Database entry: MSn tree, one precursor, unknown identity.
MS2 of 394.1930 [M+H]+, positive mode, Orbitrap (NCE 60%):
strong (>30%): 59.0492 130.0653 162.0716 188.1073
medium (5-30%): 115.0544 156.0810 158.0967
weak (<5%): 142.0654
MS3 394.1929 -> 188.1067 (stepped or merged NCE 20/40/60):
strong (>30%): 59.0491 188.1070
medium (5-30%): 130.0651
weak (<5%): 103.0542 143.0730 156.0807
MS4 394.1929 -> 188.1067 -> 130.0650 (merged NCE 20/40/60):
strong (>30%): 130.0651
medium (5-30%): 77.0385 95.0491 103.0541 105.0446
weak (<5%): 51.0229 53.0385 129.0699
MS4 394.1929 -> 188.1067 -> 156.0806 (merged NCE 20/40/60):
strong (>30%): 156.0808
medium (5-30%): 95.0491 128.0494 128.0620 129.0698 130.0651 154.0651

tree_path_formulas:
C23H25FN3O2+ -(C11H11FN2O)-> C12H14NO+ -(C3H6O)-> C9H8N+
C23H25FN3O2+ -(C11H11FN2O)-> C12H14NO+ -(CH4O)-> C11H10N+
Q: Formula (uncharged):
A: C23H24FN3O2
Q: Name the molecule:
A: N-[2-(5-fluoro-1H-indol-3-yl)ethyl]-2-[1-(2-methoxyethyl)-1H-indol-3-yl]acetamide
Q: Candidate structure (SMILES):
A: COCCn1cc(CC(=O)NCCc2c[nH]c3ccc(F)cc23)c2ccccc21
